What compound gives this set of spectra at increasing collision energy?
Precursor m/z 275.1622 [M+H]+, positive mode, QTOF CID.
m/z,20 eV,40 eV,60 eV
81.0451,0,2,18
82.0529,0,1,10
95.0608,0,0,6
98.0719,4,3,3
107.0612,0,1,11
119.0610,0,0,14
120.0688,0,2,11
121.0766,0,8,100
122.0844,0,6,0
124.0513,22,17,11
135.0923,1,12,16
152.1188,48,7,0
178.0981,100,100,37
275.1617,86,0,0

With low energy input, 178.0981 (C9H12N3O+) is the prominent product ion; with high energy input, 121.0766 (C7H9N2+) is.
1. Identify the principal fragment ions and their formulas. 178.0981 C9H12N3O+; 152.1188 C8H14N3+; 135.0923 C8H11N2+; 124.0513 C5H6N3O+; 121.0766 C7H9N2+; 120.0688 C7H8N2+; 119.0610 C7H7N2+; 107.0612 C6H7N2+
2. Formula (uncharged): C13H18N6O
3. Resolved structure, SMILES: Cn1nccc1NC(=O)NCC1CCn2ccnc2C1
